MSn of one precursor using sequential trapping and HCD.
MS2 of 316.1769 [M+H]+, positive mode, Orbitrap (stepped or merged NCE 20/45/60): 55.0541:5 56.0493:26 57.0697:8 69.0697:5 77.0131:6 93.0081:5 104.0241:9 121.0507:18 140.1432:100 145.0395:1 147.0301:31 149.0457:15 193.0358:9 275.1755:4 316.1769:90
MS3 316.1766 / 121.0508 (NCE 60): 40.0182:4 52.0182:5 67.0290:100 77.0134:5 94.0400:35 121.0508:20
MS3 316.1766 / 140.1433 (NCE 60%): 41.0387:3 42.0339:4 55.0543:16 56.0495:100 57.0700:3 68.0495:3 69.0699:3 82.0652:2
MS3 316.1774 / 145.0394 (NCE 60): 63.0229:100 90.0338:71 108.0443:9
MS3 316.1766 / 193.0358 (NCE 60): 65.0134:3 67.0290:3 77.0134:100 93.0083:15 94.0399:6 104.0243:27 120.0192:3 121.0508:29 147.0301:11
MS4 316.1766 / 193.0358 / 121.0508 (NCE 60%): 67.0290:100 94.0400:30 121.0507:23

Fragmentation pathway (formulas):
C16H22N5O2+, minus C11H17NO2 gives C5H5N4+
C16H22N5O2+, minus C7H4N4O2 gives C9H18N+
Question: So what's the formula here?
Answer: C16H21N5O2
Question: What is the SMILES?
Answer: CC(C)(C)C1CCN(C(=O)c2nc3cncnc3[nH]c2=O)CC1
